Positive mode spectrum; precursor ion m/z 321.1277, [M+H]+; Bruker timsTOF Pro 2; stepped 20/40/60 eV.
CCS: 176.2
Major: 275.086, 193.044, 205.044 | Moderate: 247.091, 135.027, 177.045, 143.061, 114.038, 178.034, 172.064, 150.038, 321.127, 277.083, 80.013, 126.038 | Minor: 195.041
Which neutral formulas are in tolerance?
C8H22ClFN6O2S (+2.1 ppm), C16H20N2O3S (+3.0 ppm), C13H19ClF2N4O (-3.5 ppm), C9H14F6N6 (+6.3 ppm), C18H21ClO3 (+7.8 ppm); 57 CHNOPSFCl formulas within 10 ppm
What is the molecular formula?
C16H20N2O3S
Characteristic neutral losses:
C2H6O (ethanol) to 275.086
Double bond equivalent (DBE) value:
8
Inferred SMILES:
CCOC(=O)CCCCn1nc(-c2ccc(C)s2)ccc1=O
